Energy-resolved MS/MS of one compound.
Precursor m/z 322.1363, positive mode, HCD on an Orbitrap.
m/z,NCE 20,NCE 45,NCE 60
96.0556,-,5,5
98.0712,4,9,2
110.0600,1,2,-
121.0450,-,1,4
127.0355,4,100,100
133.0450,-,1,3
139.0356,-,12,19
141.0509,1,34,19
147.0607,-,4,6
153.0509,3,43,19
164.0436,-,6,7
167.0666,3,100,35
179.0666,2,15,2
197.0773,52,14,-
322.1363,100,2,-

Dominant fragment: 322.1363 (C16H18F2N3O2+) at low energy, 127.0355 (C7H5F2+) at high energy.
{"adduct": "[M+H]+", "fragments": "197.0773 C11H11F2O+; 179.0666 C11H9F2+; 167.0666 C10H9F2+; 153.0509 C9H7F2+; 141.0509 C8H7F2+; 139.0356 C8H5F2+; 127.0355 C7H5F2+", "formula": "C16H17F2N3O2", "smiles": "Cn1cc(NC(=O)C2(c3ccc(F)cc3F)CCOCC2)cn1"}
